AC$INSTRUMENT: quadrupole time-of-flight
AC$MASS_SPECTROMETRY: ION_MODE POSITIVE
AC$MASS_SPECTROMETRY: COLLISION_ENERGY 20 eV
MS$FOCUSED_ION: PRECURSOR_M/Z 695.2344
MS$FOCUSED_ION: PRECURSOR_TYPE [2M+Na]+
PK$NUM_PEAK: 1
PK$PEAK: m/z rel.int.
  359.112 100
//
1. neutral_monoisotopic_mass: 336.1222
2. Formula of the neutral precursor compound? C18H16N4O3
3. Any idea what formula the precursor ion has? C36H32N8NaO6+
4. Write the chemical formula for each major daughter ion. 359.112 C18H16N4NaO3+
